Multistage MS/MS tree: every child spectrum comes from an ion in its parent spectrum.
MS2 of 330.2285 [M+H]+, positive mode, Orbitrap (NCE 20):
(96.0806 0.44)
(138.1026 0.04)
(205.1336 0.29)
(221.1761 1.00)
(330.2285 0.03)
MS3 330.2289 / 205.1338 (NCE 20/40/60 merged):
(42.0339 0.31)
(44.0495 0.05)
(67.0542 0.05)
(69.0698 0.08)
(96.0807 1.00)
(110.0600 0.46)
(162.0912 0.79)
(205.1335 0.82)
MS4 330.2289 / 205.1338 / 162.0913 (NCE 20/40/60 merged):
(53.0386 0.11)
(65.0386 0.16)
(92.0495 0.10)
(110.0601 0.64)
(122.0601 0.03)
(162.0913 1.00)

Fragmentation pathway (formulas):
C18H28N5O+, minus C6H11N3 gives C12H17N2O+, minus C2H5N gives C10H12NO+
{"formula": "C18H27N5O", "smiles": "Cc1cccnc1OC1CCN(Cc2nnc(C(C)C)n2C)CC1"}
